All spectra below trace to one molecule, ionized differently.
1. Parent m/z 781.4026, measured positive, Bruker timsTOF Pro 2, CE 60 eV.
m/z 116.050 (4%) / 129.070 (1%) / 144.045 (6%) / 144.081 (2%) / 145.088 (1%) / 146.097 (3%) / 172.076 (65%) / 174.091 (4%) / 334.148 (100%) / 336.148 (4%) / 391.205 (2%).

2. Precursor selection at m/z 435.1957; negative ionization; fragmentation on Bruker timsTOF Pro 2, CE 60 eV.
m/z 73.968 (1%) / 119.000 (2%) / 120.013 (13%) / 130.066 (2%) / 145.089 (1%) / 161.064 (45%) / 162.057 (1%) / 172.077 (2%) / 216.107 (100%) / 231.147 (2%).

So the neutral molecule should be 390.1977 from 781.4026 as [2M+H]+; 390.1975 from 435.1957 as [M+HCOO]-.
Formula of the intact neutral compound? C21H30N2O3S. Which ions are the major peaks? from the [2M+H]+ precursor, 334.148 C18H24NO3S+, 174.091 C11H12NO+, 172.076 C11H10NO+, 144.045 C9H6NO+, 116.050 C8H6N+. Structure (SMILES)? O=C(NC1CC1)c1ccc(CN(C2CC2)S(=O)(=O)CC2CCCCC2)cc1.
